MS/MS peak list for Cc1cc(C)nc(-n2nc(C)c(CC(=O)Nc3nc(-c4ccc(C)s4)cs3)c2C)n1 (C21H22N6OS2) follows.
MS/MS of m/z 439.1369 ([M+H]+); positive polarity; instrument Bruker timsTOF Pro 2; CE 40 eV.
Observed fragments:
big peaks [above 30% of base peak]:
243.1250 [C13H15N4O+]
mid-size peaks [5-30%]:
197.0211; 215.1300 [C12H15N4+]
small peaks [below 5%]:
174.1036
CCS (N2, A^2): 213.7
